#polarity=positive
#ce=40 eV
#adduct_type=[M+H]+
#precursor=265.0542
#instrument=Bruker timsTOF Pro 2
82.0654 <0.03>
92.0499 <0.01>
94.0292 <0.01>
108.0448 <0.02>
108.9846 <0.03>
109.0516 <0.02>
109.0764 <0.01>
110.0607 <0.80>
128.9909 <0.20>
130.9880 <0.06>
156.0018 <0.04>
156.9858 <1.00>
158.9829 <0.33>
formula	C13H10ClFN2O
smiles	Cc1cnccc1NC(=O)c1ccc(Cl)cc1F
name	4-chloro-2-fluoro-N-(3-methylpyridin-4-yl)benzamide
